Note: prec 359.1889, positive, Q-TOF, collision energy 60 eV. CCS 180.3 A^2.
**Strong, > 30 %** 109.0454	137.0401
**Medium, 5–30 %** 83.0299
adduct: [M+H]+
candidate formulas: C13H29Cl2FN6 (+0.4 ppm), C13H31ClN4O3S (+3.0 ppm), C19H23FN4O2 (+3.1 ppm), C9H21F3N10O2 (+4.2 ppm); 58 CHNOPSFCl formulas within 10 ppm
formula: C19H23FN4O2
rdbe: 10
smiles: CCOc1ccnc(N2CCCN(C(=O)c3ccc(F)cc3C)CC2)n1
